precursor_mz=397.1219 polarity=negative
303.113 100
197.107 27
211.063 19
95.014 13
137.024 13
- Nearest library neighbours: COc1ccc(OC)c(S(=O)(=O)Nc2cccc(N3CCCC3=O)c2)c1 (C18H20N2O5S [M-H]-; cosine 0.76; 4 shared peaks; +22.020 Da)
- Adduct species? [M-H]-
- Monoisotopic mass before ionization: 398.1300
- What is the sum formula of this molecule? C21H22N2O4S
- Which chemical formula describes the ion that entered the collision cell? C21H21N2O4S-
- Annotate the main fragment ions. 197.107 C13H13N2-
- Which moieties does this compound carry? methoxy; aniline nitrogen; sulfonamide; benzene ring; pyridine
- What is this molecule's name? 2,5-dimethoxy-N-[3-(2-pyridin-2-ylethyl)phenyl]benzenesulfonamide
- Putative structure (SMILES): COc1ccc(OC)c(S(=O)(=O)Nc2cccc(CCc3ccccn3)c2)c1
- MS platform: Orbitrap ID-X
- Which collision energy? 60% (normalized)
